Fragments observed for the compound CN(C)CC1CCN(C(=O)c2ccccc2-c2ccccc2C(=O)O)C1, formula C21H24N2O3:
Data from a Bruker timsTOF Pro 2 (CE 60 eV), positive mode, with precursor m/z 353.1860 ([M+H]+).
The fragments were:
m/e = 127.0547 151.0548 152.0624 153.0700 165.0706 179.0492 181.0653
I(rel) = 3 22 96 100 2 5 41
label = - [C12H7+] [C12H8+] [C12H9+] [C13H9+] [C13H7O+] [C13H9O+]
Collision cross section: 176.2
